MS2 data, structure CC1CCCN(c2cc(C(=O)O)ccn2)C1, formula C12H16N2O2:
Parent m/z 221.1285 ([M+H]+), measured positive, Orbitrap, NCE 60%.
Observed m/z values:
(41.0384 3) (C3H5+)
(55.0540 92) (C4H7+)
(66.0335 9)
(81.0696 3) (C6H9+)
(96.0441 4) (C5H6NO+)
(105.0445 7) (C6H5N2+)
(121.0395 3) (C6H5N2O+)
(124.0391 4) (C6H6NO2+)
(133.0395 6) (C7H5N2O+)
(139.0501 14) (C6H7N2O2+)
(151.0501 100) (C7H7N2O2+)
(163.0503 3) (C8H7N2O2+)
(177.0660 7) (C9H9N2O2+)
(191.0817 5) (C10H11N2O2+)
(219.1133 5)
